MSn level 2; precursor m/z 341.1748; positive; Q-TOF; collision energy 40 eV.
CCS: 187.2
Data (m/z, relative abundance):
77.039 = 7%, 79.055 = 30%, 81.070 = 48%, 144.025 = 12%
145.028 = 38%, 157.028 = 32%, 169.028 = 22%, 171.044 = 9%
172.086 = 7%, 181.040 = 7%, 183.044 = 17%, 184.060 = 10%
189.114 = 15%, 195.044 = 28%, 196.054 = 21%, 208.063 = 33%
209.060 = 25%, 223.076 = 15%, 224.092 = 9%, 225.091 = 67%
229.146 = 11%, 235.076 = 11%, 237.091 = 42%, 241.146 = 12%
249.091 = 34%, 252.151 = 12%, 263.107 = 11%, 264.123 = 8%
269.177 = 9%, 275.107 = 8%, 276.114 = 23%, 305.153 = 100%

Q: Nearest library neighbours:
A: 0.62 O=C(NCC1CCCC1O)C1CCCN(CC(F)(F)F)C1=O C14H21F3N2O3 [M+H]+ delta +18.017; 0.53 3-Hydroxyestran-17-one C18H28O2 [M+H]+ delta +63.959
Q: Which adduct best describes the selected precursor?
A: [M+H]+
Q: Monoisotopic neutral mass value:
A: 340.1666
Q: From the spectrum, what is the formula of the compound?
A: C16H25ClN4O2
Q: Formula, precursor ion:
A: C16H26ClN4O2+
Q: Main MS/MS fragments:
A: 305.153 C16H22ClN4+, 249.091 C12H14ClN4+, 208.063 C10H11ClN3+, 157.028 C5H6ClN4+, 81.070 C6H9+
Q: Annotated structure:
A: CC(O)(CNc1ncc(Cl)c(NCC(C)(O)C2CC2)n1)C1CC1
